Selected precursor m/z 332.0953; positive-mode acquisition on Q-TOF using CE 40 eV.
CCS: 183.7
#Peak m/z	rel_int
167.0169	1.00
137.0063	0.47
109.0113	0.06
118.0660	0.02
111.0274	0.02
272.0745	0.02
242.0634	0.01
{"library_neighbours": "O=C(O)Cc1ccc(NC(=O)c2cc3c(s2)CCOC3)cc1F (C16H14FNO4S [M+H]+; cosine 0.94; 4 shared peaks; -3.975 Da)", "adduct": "[M+H]+", "formula": "C17H17NO4S", "precursor_ion": "C17H18NO4S+", "smiles": "O=C(O)CCc1ccc(NC(=O)c2cc3c(s2)CCOC3)cc1"}
